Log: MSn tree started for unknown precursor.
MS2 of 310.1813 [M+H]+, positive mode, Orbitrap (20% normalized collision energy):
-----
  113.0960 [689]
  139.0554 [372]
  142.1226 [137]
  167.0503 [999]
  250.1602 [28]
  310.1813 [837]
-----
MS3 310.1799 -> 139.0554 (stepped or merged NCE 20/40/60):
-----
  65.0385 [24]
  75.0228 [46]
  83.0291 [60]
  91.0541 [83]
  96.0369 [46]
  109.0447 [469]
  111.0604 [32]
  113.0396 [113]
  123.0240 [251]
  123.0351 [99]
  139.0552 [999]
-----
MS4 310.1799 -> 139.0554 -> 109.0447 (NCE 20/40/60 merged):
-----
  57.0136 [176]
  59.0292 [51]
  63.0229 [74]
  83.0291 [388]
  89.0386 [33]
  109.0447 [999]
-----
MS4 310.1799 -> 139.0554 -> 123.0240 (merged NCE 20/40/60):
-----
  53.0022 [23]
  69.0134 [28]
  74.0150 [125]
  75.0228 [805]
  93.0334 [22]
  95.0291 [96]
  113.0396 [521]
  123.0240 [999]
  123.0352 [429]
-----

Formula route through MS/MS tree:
C17H25FNO3+ -(C9H17NO2)-> C8H8FO+ -(CH2O)-> C7H6F+
C17H25FNO3+ -(C9H17NO2)-> C8H8FO+ -(CH4)-> C7H4FO+
1. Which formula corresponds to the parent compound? C17H24FNO3
2. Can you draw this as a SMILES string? COC(=O)C(c1ccc(F)cc1)N(C)CCC1CCOCC1
